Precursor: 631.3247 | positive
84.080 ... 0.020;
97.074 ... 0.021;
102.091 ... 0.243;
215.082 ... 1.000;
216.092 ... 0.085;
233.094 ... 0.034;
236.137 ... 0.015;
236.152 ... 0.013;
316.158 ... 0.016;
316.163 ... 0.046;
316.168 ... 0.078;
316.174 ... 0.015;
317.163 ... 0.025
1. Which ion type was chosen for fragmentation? [2M+H]+
2. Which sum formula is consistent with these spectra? C17H21N3O3
3. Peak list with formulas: 215.082 C12H11N2O2+; 102.091 C5H12NO+
4. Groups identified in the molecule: amide; alcohol; methoxy; benzene ring; pyrrolidine; imidazole
5. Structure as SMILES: c1(C(=O)N2CCC(CO)C2)nc(-c2cccc(OC)c2)[nH]c1C
6. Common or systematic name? {1-[2-(3-methoxyphenyl)-5-methyl-1H-imidazole-4-carbonyl]pyrrolidin-3-yl}methanol
7. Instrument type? Bruker timsTOF Pro 2
8. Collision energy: 60 eV
9. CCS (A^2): 246.1
